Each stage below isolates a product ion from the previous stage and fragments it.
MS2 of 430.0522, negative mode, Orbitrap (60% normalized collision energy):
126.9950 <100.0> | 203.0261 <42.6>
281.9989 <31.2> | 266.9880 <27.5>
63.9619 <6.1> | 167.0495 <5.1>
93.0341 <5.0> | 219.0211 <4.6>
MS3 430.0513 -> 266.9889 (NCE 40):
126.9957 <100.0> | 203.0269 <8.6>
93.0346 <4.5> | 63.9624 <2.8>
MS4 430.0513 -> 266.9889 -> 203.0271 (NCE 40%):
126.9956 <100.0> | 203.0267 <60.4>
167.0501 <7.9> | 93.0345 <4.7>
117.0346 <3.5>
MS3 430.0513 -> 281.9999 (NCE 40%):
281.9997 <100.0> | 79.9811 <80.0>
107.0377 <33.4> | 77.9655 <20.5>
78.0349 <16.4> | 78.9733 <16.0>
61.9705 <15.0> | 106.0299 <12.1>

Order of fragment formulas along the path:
C21H17ClNO5S- -(C9H9NO2)-> C12H8ClO3S- -(O2S)-> C12H8ClO-
C21H17ClNO5S- -(C9H8O2)-> C12H9ClNO3S-
1. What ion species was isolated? [M-H]-
2. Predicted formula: C21H18ClNO5S
3. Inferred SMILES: C(Cc1ccccc1)(NS(=O)(=O)c1ccc(Oc2ccccc2Cl)cc1)C(=O)O
